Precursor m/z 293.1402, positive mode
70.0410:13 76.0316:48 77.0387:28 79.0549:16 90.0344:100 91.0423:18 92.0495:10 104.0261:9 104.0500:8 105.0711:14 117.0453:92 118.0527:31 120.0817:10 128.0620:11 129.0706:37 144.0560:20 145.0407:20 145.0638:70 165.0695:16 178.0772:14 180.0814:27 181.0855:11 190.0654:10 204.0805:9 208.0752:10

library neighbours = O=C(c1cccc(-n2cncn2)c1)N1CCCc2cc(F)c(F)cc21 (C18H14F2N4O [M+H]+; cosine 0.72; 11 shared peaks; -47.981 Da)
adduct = [M+H]+
neutral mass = 292.1324
formula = C17H16N4O
fragments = 90.0344 C6H4N+, 77.0387 C6H5+, 76.0316 C6H4+
rdbe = 12
smiles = Cc1ccc(C)c(NC(=O)c2cccc(-n3cncn3)c2)c1
instrument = Bruker timsTOF Pro 2
collision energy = 60 eV
ccs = 184.1
